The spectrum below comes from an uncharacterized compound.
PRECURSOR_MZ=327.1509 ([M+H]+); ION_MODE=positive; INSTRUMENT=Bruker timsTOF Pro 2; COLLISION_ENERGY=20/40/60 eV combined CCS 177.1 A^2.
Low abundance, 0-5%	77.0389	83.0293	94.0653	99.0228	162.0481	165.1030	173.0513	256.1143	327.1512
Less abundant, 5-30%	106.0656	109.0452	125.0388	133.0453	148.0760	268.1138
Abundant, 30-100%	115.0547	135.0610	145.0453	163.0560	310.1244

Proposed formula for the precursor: C19H20FN2O2+. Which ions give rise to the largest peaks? 163.0560 C10H8FO+; 145.0453 C10H6F+; 135.0610 C9H8F+. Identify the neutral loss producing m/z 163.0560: C9H12N2O. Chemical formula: C19H19FN2O2. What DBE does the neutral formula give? 11. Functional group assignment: amide, benzene ring, aryl fluoride. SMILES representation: NC(=O)CCN(C(=O)C1CC1c1cccc(F)c1)c1ccccc1.
